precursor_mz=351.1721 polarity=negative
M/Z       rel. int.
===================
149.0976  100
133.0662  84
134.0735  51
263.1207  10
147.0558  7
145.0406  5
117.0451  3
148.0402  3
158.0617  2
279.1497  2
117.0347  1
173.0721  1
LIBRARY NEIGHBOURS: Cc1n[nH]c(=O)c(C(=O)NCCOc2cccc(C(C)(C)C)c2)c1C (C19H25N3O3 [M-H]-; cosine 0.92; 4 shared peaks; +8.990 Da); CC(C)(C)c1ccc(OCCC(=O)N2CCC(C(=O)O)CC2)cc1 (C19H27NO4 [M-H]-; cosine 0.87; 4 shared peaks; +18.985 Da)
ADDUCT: [M-H]-
FORMULA: C21H24N2O3
FRAGMENTS: 149.0976 C10H13O-; 147.0558 C8H7N2O-; 145.0406 C8H5N2O-; 134.0735 C9H10O-; 133.0662 C9H9O-
GROUPS: amide, lactam, benzene ring
SMILES: CC(Oc1cccc(C(C)(C)C)c1)C(=O)Nc1cccc2c1CNC2=O
NAME: 2-(3-tert-butylphenoxy)-N-(1-oxo-2,3-dihydro-1H-isoindol-4-yl)propanamide
INSTRUMENT: Bruker timsTOF Pro 2
COLLISION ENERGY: 60 eV
CCS: 190.0
